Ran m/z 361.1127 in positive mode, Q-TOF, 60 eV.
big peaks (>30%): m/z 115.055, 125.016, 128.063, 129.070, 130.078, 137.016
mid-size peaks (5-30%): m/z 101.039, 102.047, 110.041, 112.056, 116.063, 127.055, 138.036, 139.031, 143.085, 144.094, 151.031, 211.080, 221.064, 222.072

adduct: [M+H]+
neutral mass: 360.1041
formula: C19H18ClFN2O2
fragments: 151.031 C9H8Cl+; 144.094 C11H12+; 143.085 C11H11+; 130.078 C10H10+; 129.070 C10H9+; 128.063 C10H8+; 127.055 C10H7+; 101.039 C8H5+
groups: amide; benzene ring; aryl fluoride; aryl chloride
name: 5-[1-(3-chlorophenyl)-3-methylcyclobutaneamido]-2-fluorobenzamide
smiles: CC1CC(C(=O)Nc2ccc(F)c(C(N)=O)c2)(c2cccc(Cl)c2)C1
